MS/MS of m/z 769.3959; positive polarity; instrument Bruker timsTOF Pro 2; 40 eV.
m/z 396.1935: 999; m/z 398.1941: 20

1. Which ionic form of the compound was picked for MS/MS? [2M+Na]+
2. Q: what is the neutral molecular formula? C17H31N3O4S
